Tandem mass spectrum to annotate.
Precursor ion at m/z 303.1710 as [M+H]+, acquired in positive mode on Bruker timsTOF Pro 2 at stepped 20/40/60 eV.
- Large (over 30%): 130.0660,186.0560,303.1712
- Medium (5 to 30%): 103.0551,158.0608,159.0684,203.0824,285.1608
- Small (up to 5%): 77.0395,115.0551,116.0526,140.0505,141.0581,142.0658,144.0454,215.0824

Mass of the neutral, [M+H]+ basis: 303.1710 - 1.0073 = 302.1637 Da
Within 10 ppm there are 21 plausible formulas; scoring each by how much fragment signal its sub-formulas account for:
C9H24ClFN6O2 +1.3 ppm, 49%
C8H24FN6O3P +1.9 ppm, 86%
C17H22N2O3 +2.3 ppm, 99%
C10H19FN8O2 +7.4 ppm, 50%
With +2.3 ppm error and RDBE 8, C17H22N2O3 fits the fragments better than the alternatives.
Fragment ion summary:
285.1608 C17H21N2O2+, loss of water (H2O)
215.0824 C12H11N2O2+, loss of C5H12O
203.0824 C11H11N2O2+, loss of C6H12O
186.0560 C11H8NO2+, loss of C6H15NO
159.0684 C10H9NO+, loss of C7H14NO2
158.0608 C10H8NO+, loss of C7H15NO2
144.0454 C9H6NO+, loss of C8H17NO2
142.0658 C10H8N+, loss of C7H15NO3
130.0660 C9H8N+, loss of C8H15NO3
Parts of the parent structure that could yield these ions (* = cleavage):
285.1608 *C(C)(CNC(=O)c1c(C)c(=O)[nH]c2ccccc12)C(C)C
215.0824 *CNC(=O)c1c(C)c(=O)[nH]c2ccccc12
203.0824 *NC(=O)c1c(C)c(=O)[nH]c2ccccc12
186.0560 *C(=O)c1c(C)c(=O)[nH]c2ccccc12
Identification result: N-(2-hydroxy-2,3-dimethylbutyl)-3-methyl-2-oxo-1,2-dihydroquinoline-4-carboxamide (C17H22N2O3) with SMILES Cc1c(C(=O)NCC(C)(O)C(C)C)c2ccccc2[nH]c1=O.
